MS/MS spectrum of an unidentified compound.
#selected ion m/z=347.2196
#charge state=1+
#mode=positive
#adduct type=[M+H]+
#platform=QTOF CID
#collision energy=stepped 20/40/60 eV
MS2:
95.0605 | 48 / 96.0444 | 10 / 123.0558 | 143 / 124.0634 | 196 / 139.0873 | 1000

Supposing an [M+H]+ ion, M works out to 347.2196 - 1.0073 = 346.2123 Da.
Only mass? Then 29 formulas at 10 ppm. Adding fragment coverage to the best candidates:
C14H27FN6O3 -1.6 ppm, 100%
C17H26N6O2 +1.7 ppm, 100%
C15H31N4O3P -3.0 ppm, 100%
Equal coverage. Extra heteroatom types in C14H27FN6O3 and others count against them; C17H26N6O2 stands (+1.7 ppm, RDBE 8).
Main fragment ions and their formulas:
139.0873 C7H11N2O+, loss of C10H16N4O
123.0558 C6H7N2O+, loss of C11H20N4O
95.0605 C5H7N2+, loss of C12H20N4O2
Interpreted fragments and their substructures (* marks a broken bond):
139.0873 *Cc1c(C)nn(C)c1OC
123.0558 *c1c(C)nn(C)c1OC
95.0605 *c1c(C)nn(C)c1*
The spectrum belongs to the C17H26N6O2 compound CNC(=O)c1ccn(C2CCCN(Cc3c(C)nn(C)c3OC)C2)n1.
